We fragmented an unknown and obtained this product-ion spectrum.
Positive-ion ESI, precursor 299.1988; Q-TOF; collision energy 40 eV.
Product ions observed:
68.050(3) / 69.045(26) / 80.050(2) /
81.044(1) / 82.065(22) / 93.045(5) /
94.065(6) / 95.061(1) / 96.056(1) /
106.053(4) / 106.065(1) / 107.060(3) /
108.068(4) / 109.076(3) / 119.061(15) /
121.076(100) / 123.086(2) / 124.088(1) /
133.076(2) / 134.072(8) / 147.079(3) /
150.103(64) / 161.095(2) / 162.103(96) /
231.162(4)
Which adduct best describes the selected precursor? [M+H]+
What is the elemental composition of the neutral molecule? C16H22N6
Give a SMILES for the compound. c1c[nH]c(C2CCCN2Cc2nnc(C3CC3)n2C2CC2)n1
Name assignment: 3,4-dicyclopropyl-5-{[2-(1H-imidazol-2-yl)pyrrolidin-1-yl]methyl}-4H-1,2,4-triazole
